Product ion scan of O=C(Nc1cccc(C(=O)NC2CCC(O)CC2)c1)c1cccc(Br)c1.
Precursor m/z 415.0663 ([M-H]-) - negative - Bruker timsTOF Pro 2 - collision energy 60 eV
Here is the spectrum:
78.920 999
161.037 63
92.051 52
Collision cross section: 202.7
